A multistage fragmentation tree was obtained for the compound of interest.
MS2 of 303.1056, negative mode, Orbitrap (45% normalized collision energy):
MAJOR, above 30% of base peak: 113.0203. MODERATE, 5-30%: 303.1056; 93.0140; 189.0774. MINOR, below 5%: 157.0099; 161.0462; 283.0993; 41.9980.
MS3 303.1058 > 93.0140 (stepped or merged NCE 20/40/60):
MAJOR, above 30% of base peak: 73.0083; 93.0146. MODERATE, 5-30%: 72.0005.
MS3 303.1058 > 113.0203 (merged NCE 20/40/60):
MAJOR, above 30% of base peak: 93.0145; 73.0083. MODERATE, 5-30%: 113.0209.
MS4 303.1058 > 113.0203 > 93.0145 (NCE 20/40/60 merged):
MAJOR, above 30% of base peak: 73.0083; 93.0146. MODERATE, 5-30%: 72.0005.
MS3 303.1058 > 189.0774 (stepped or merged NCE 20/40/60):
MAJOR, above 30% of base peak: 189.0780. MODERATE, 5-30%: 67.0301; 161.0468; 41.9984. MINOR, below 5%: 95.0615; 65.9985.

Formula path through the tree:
C15H13F2N4O- -(C9H11FN4O)-> C6H2F-
C15H13F2N4O- -(C9H10N4O)-> C6H3F2- -(FH)-> C6H2F-
C15H13F2N4O- -(C6H4F2)-> C9H9N4O-
- Which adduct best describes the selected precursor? [M-H]-
- Which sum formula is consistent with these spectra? C15H14F2N4O
- In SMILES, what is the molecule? O=C(Nc1cnc(N2CCCC2)nc1)c1cc(F)cc(F)c1
- Proper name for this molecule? 3,5-DIFLUORO-N-[2-(PYRROLIDIN-1-YL)PYRIMIDIN-5-YL]BENZAMIDE
